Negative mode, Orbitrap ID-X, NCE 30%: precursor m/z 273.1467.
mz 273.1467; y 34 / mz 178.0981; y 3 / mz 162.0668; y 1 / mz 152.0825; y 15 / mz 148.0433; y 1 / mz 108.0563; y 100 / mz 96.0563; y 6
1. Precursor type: [M-H]-
2. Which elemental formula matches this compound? C13H18N6O
3. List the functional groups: methoxy, pyrimidine
4. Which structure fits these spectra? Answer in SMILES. C1C(c2n[nH]c(C)n2)CN1c1cc(C)nc(COC)n1
